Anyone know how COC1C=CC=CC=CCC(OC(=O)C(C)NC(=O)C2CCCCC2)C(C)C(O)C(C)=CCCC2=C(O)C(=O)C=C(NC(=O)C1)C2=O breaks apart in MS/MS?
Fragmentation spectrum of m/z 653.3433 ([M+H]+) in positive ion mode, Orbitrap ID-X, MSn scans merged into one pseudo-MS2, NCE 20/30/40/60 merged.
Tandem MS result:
55.054 31 C4H7+
83.085 51 C6H11+
124.039 27 C6H6NO2+
152.034 21
152.062 36
200.128 70 C10H18NO3+
404.186 100 C25H26NO4+
436.212 22 C26H30NO5+
